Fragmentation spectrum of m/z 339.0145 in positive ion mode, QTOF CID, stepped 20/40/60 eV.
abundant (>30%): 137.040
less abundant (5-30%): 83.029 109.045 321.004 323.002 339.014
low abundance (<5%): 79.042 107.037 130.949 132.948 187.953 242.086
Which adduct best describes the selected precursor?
[M+H]+
Monoisotopic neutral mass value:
338.0066
State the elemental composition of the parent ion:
C14H13BrFN2O2+
Identify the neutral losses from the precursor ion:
H2O (water) to 321.004
Are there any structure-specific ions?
109.045 = fluorobenzyl
Which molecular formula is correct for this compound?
C14H12BrFN2O2
What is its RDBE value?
9
Annotated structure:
Cc1ccc(C(=O)Nc2cn(C)cc(Br)c2=O)c(F)c1
